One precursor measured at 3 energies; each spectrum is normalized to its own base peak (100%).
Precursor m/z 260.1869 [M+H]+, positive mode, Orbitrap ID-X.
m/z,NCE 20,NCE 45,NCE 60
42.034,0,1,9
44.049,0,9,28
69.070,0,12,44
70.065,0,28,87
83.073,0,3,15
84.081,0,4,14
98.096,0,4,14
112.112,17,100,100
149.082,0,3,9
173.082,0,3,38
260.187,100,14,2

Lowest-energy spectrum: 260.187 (C14H22N5+) on top. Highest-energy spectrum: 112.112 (C7H14N+) on top.
FRAGMENTS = 173.082 C9H9N4+; 112.112 C7H14N+; 98.096 C6H12N+; 84.081 C5H10N+; 83.073 C5H9N+; 70.065 C4H8N+; 69.070 C5H9+; 44.049 C2H6N+
FORMULA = C14H21N5
SMILES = CC1CCN(C)CC1N(C)c1ncnc2[nH]ccc12
